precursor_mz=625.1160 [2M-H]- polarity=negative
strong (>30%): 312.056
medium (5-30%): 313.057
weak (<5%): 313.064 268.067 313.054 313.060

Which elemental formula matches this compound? C13H15NO6S. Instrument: Bruker timsTOF Pro 2. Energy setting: 20 eV. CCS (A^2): 223.6.
